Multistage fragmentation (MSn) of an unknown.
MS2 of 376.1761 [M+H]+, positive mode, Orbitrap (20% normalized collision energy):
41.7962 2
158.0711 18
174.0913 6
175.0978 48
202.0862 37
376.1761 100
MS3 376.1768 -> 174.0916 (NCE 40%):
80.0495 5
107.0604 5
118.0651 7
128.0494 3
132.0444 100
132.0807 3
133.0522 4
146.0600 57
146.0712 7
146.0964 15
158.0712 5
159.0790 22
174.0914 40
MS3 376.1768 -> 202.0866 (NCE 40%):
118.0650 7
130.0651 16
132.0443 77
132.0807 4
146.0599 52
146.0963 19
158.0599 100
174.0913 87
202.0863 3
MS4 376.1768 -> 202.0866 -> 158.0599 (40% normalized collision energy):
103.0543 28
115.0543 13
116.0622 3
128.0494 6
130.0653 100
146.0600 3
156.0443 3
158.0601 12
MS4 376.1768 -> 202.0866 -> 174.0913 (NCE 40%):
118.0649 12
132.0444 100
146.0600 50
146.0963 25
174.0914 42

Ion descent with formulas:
C21H22N5O2+ -(C10H10N4O)-> C11H12NO+
C21H22N5O2+ -(C9H10N4)-> C12H12NO2+ -(C2H4O)-> C10H8NO+
C21H22N5O2+ -(C9H10N4)-> C12H12NO2+ -(CO)-> C11H12NO+
1. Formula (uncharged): C21H21N5O2
2. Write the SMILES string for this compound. c1ccc2c(c1)CC(CCC(=O)NCc1ccc(-n3ccnc3)nc1)C(=O)N2
